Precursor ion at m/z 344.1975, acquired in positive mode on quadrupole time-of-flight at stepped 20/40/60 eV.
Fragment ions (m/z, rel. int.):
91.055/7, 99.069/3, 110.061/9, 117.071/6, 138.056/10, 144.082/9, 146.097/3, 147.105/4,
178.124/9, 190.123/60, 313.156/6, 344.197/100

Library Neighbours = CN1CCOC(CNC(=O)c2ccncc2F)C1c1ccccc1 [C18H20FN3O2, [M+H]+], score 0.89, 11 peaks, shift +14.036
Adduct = [M+H]+
Neutral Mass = 343.1896
Candidate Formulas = C11H27ClFN7O2 (+1.0 ppm), C19H25N3O3 (+1.8 ppm), C9H23F2N9O3 (+3.0 ppm), C12H22FN9O2 (+6.3 ppm), C24H25NO (-9.9 ppm); 40 CHNOPSFCl formulas within 10 ppm
Formula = C19H25N3O3
Neutral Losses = CH5N (methylamine) to 313.156
Diagnostic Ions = 91.055 = benzyl/tropylium
Smiles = Cc1noc(C)c1CC(=O)NCC1OCCN(C)C1c1ccccc1
